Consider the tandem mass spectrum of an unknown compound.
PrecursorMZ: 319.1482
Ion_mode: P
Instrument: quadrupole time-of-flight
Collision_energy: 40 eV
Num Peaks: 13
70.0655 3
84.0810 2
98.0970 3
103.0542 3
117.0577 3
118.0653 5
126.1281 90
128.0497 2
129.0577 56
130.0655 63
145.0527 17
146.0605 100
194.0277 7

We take [M+H]+, so the intact neutral weighs 319.1482 - 1.0073 = 318.1409 Da.
With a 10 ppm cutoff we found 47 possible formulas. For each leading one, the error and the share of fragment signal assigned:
C8H24FN6O2PS +1.9 ppm, 82%
C12H17F3N6O -2.1 ppm, 97%
C17H22N2O2S +2.3 ppm, 100%
C14H21ClF2N4 -4.3 ppm, 80%
C10H19FN8OS +7.1 ppm, 97%
Fragment-based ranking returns C17H22N2O2S; error = +2.3 ppm, RDBE = 8.
Proposed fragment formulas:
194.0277 C9H8NO2S+, loss of C8H15N
130.0655 C9H8N+, loss of C8H15NO2S
129.0577 C9H7N+, loss of C8H16NO2S
126.1281 C8H16N+, loss of C9H7NO2S
98.0970 C6H12N+, loss of C11H11NO2S
The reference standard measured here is 5-[(3-propylpiperidin-1-yl)sulfonyl]isoquinoline, C17H22N2O2S, CCCC1CCCN(S(=O)(=O)c2cccc3cnccc23)C1.
